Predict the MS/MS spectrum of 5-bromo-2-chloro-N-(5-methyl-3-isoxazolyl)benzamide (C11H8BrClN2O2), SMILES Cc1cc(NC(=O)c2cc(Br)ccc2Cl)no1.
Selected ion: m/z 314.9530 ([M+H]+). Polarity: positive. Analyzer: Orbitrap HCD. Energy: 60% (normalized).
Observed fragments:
Major (above 30% of base peak): [216.9056 [C7H3BrClO+]]
Moderate (5-30%): [128.0019; 206.9205]
Minor (below 5%): [168.9647; 188.9103 [C6H3BrCl+]]
